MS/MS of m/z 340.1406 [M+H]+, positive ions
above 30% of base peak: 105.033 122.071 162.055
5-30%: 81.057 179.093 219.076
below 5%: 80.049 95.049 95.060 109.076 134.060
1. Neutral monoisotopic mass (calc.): 339.1331
2. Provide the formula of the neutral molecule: C17H17N5O3
3. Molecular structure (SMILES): Cn1cccc1-c1noc(CNC(=O)CNC(=O)c2ccccc2)n1
4. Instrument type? Orbitrap ID-X
5. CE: stepped or merged NCE 15/20/60
